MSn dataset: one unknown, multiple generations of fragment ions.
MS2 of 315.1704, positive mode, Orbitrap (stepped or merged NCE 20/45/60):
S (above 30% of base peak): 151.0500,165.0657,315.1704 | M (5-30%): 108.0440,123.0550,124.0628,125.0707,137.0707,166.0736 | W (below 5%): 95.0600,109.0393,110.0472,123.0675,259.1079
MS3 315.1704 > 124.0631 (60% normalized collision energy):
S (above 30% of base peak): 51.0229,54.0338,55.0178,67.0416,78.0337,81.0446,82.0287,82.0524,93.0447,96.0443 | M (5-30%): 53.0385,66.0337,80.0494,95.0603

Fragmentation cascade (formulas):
C18H23N2O3+ -(C12H15O2)-> C6H8N2O+
Q: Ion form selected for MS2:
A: [M+H]+
Q: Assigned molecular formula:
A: C18H22N2O3
Q: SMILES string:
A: c1nc(OC)ccc1NC(=O)COc1ccc(C(C)(C)C)cc1
